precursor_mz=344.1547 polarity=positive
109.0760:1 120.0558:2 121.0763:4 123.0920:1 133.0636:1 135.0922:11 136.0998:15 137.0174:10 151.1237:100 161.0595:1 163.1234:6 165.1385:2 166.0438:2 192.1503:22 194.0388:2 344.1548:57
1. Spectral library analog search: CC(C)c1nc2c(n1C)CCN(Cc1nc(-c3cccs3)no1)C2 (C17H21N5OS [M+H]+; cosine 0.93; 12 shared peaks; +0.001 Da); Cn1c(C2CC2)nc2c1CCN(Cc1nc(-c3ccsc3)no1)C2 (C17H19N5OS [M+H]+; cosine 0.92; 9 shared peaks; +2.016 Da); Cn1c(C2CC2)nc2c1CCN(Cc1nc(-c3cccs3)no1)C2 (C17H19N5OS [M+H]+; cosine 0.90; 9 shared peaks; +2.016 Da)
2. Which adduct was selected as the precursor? [M+H]+
3. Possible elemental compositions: C17H21N5OS (+2.2 ppm), C14H25N5OS2 (-7.7 ppm), C10H22FN5O7 (-8.5 ppm), C16H20F3N3O2 (-9.7 ppm); 49 CHNOPSFCl formulas within 10 ppm
4. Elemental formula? C17H21N5OS
5. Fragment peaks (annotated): 192.1503 C11H18N3+, 163.1234 C10H15N2+, 151.1237 C9H15N2+, 137.0174 C6H5N2S+, 136.0998 C8H12N2+, 135.0922 C8H11N2+, 121.0763 C7H9N2+
6. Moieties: tertiary amine, thiophene, imidazole
7. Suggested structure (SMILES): CC(C)c1nc2c(n1C)CCN(Cc1nc(-c3ccsc3)no1)C2
8. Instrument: Bruker timsTOF Pro 2
9. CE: stepped 20/40/60 eV
10. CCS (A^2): 172.2
